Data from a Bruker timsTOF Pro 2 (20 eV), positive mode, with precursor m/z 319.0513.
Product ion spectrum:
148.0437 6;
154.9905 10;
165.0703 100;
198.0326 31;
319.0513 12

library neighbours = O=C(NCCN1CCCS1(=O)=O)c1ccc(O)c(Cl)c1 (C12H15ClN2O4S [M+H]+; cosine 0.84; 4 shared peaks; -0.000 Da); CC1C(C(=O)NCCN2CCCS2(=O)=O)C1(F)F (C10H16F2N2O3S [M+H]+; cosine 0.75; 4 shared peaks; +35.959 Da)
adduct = [M+H]+
candidate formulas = C12H15ClN2O4S (-0.3 ppm), C9H17F2N2O2PS2 (+1.0 ppm), C14H11F4O2P (+2.3 ppm), C13H16ClFN2S2 (+4.0 ppm); 87 CHNOPSFCl formulas within 10 ppm
formula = C12H15ClN2O4S
smiles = O=C(NCCN1CCCS1(=O)=O)c1cc(Cl)ccc1O
